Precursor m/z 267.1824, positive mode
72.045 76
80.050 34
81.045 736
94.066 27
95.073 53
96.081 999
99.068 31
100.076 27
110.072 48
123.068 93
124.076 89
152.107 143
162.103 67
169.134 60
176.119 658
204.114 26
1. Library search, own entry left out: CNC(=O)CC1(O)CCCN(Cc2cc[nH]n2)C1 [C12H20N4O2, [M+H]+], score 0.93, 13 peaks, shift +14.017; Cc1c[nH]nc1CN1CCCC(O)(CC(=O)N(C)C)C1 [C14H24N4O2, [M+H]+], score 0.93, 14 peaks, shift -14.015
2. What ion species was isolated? [M+H]+
3. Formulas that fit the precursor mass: C11H27N2O3P (-3.0 ppm), C13H22N4O2 (+3.2 ppm), C12H27ClN2O2 (-3.7 ppm), C8H23ClN8 (+6.4 ppm), C10H26N4O2S (-9.5 ppm); 7 CHNOPSFCl formulas within 10 ppm
4. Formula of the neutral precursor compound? C13H22N4O2
5. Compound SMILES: CN(C)C(=O)CC1(O)CCCN(Cc2cc[nH]n2)C1
6. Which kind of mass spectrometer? Bruker timsTOF Pro 2
7. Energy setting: 40 eV
8. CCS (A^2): 161.9
